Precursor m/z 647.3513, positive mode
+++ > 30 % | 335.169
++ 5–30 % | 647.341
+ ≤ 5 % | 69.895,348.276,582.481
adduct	[2M+Na]+
formula	C15H20N8
fragments	335.169 C15H20N8Na+
instrument	Bruker timsTOF Pro 2
collision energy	20 eV
ccs	254.8
